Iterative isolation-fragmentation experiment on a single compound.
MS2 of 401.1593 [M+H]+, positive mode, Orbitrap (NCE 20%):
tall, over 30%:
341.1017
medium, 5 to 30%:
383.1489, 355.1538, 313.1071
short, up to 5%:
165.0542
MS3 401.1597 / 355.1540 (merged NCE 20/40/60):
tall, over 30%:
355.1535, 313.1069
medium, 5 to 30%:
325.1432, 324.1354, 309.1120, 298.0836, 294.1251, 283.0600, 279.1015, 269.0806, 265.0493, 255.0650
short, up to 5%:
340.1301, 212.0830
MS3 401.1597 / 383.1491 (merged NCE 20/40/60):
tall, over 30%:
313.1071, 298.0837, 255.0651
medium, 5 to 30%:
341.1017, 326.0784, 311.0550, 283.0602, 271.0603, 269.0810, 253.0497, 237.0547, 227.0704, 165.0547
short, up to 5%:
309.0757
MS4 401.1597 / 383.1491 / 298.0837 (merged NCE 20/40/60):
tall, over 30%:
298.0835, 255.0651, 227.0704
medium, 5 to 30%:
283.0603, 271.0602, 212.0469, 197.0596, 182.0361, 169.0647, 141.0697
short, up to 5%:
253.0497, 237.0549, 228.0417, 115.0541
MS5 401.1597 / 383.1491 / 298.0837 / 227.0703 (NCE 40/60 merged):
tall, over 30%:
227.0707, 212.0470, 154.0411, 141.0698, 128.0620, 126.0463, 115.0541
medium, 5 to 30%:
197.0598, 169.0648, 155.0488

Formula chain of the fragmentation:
C22H25O7+, minus CH2O2 gives C21H23O5+
C22H25O7+, minus H2O gives C22H23O6+, minus C5H9O gives C17H14O5+, minus C3H3O2 gives C14H11O3+
1. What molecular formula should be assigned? C22H24O7
2. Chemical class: Tannins
3. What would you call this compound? Heteroclitin G
4. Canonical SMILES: C1(=O)C(OC)=C(OC)C=C2CC(C)C3(C)C(O)c4cc5c(c(OC)c4C123)OCO5
5. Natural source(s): Kadsura heteroclita, Kadsura angustifolia, Kadsura philippinensis
